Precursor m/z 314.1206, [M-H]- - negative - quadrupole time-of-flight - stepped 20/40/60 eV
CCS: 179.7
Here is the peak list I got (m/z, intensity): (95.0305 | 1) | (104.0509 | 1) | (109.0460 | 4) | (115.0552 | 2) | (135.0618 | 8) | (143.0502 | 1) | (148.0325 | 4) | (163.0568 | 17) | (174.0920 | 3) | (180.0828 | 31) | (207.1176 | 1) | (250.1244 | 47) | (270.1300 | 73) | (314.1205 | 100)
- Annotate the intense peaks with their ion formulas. 270.1300 C17H17FNO-, 180.0828 C10H11FNO-, 163.0568 C10H8FO-, 148.0325 C9H5FO-, 135.0618 C9H8F-
- Which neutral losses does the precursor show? CO2 (carbon dioxide) to 270.1300
- Formula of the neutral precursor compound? C18H18FNO3
- RDB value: 10
- SMILES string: CC(Cc1cccc(F)c1)C(=O)NCc1ccc(C(=O)O)cc1
